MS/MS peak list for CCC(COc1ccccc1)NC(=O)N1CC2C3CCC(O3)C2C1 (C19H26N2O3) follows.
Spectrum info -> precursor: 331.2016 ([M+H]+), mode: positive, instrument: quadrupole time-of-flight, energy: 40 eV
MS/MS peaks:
(67.0550,3) | (77.0391,8) | (79.0548,23) | (80.0501,7) | (81.0704,3) | (93.0704,10) | (94.0657,3) | (95.0859,32) | (105.0704,8) | (107.0497,6) | (122.0968,32) | (123.0807,2) | (138.0916,5) | (140.1074,100) | (166.0867,13) | (237.1600,8)
Collision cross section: 183.6
